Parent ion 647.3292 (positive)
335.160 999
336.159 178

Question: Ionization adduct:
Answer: [2M+Na]+
Question: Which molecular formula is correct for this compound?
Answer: C16H20N6O
Question: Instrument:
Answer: Bruker timsTOF Pro 2
Question: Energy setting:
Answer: 20 eV
Question: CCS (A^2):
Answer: 286.6
